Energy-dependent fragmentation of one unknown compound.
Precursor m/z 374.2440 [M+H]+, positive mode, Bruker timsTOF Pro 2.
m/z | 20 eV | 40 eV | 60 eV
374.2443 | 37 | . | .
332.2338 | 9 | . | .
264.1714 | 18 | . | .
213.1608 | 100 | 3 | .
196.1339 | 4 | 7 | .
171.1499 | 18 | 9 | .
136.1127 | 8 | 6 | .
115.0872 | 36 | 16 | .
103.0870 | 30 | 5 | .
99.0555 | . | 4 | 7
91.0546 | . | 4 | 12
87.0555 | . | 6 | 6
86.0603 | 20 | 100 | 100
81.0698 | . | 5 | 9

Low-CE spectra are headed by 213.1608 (C11H21N2O2+); high-CE spectra are headed by 86.0603 (C4H8NO+).
Q: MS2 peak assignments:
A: 264.1714 C14H22N3O2+; 213.1608 C11H21N2O2+; 171.1499 C9H19N2O+; 115.0872 C5H11N2O+; 91.0546 C7H7+; 86.0603 C4H8NO+
Q: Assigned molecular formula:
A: C21H31N3O3
Q: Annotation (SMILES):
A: C1COCCC12CCN(C(=O)NCCCc1ccccc1)CCN2C(C)=O
